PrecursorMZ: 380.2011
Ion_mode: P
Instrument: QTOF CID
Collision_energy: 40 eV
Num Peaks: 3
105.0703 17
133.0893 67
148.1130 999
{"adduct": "[M+H]+", "formula": "C19H29N3O3S", "fragments": "148.1130 C10H14N+, 133.0893 C9H11N+", "groups": "amide, tertiary amine, sulfonamide, benzene ring, piperidine", "smiles": "CN(C)C(Cc1ccccc1)C(=O)NC1CCN(S(=O)(=O)C2CC2)CC1"}
